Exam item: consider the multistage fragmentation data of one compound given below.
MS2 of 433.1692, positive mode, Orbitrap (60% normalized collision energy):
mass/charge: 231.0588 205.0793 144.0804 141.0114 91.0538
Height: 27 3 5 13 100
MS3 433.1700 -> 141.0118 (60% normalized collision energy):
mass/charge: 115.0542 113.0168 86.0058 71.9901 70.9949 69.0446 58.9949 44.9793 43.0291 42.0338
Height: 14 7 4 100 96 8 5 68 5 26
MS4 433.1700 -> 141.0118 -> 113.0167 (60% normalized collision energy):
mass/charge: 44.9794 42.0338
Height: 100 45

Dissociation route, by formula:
C24H25N4O2S+ -(C19H20N2O)-> C5H5N2OS+ -(CO)-> C4H5N2S+
What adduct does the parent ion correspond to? [M+H]+
What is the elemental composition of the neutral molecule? C24H24N4O2S
Assign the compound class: Indoles
In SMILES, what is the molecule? CC(=O)N(Cc1ccccc1)c1nc(C)c(C(=O)NCCc2c[nH]c3ccccc23)s1
